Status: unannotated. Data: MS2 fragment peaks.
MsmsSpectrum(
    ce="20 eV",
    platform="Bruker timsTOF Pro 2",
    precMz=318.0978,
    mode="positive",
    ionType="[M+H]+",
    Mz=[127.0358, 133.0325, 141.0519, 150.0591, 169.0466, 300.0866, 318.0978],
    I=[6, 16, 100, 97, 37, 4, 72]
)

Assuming [M+H]+, what neutral mass results? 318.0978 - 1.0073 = 317.0905 Da.
54 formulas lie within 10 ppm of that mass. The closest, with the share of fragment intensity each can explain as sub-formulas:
C9H15N7O4S -0.3 ppm, 100%
C12H11F4N5O +1.7 ppm, 100%
C9H12F5N5O2 -1.9 ppm, 100%
C14H17F2NO3S +2.5 ppm, 100%
Tie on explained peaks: C14H17F2NO3S vs C9H15N7O4S. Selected C14H17F2NO3S at +2.5 ppm, RDBE 6.
My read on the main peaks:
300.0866 C14H16F2NO2S+, loss of water (H2O)
169.0466 C9H7F2O+, loss of C5H11NO2S
150.0591 C5H12NO2S+, loss of C9H6F2O
141.0519 C8H7F2+, loss of C6H11NO3S
133.0325 C5H9O2S+, loss of C9H9F2NO
127.0358 C7H5F2+, loss of C7H13NO3S
The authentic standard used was 3-(3,4-difluorophenyl)-N-[(1,1-dioxo-1lambda6-thiolan-3-yl)methyl]propanamide, C14H17F2NO3S, SMILES O=C(CCc1ccc(F)c(F)c1)NCC1CCS(=O)(=O)C1.
